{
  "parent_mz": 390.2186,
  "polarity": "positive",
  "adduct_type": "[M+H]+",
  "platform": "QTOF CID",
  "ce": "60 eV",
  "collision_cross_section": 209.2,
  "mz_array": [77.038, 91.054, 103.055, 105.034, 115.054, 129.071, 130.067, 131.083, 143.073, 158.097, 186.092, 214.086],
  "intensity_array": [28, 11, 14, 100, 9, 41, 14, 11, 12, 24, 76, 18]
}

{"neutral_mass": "389.2103", "formula": "C24H27N3O2", "smiles": "O=C(CCCc1ncc(-c2ccccc2)o1)N1CCC(Nc2ccccc2)CC1"}
